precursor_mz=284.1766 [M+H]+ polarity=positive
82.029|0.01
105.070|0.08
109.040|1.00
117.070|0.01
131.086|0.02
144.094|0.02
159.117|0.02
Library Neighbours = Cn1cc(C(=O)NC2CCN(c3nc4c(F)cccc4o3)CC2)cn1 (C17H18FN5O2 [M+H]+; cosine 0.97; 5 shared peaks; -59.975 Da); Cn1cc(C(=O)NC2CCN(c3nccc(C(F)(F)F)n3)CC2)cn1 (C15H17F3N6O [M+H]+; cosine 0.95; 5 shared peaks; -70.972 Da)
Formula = C17H21N3O
Precursor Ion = C17H22N3O+
Smiles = c1(C2CCN(C(=O)c3cnn(C)c3)CC2)ccc(C)cc1
Instrument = Bruker timsTOF Pro 2
Collision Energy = 40 eV
Ccs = 174.7
